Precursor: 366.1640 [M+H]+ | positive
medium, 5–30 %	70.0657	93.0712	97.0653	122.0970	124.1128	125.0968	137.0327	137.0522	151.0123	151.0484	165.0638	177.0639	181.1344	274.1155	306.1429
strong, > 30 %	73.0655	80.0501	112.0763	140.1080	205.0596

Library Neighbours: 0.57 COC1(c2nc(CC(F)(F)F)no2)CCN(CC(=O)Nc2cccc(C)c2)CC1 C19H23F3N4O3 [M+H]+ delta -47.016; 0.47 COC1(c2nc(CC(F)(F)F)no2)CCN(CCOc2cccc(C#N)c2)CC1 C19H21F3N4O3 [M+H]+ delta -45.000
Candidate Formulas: C15H22F3N3O4 (+1.3 ppm), C9H25ClFN7O5 (-6.2 ppm), C10H25F2N5O5S (+6.2 ppm); 70 CHNOPSFCl formulas within 10 ppm
Formula: C15H22F3N3O4
Name: 2-methoxy-1-{4-methoxy-4-[3-(2,2,2-trifluoroethyl)-1,2,4-oxadiazol-5-yl]piperidin-1-yl}-2-methylpropan-1-one
Smiles: COC(C)(C)C(=O)N1CCC(OC)(c2nc(CC(F)(F)F)no2)CC1
Instrument: Bruker timsTOF Pro 2
Collision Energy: 60 eV
Ccs: 181.6
